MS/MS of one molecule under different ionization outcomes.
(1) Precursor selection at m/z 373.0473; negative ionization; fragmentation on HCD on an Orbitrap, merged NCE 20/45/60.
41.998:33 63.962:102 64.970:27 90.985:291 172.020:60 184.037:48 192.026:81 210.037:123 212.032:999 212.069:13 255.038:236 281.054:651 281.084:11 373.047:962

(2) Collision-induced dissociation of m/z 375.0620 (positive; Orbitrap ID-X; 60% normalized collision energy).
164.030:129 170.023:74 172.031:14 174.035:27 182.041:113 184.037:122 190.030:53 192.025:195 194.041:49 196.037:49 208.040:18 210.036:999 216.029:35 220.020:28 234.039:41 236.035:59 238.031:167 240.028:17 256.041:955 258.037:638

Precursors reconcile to 374.0546 from 373.0473 as [M-H]-; 374.0547 from 375.0620 as [M+H]+.
Question: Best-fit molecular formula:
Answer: C15H13F3N2O4S
Question: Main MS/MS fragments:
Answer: from the [M+H]+ precursor, 196.037 C10H5F3N+, 192.025 C10H4F2NO+, 184.037 C9H5F3N+, 170.023 C10H4NO2+, 164.030 C9H4F2N+
Question: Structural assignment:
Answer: O=C(c1cc2cccc(C(F)(F)F)c2[nH]c1=O)N1CCS(=O)(=O)CC1
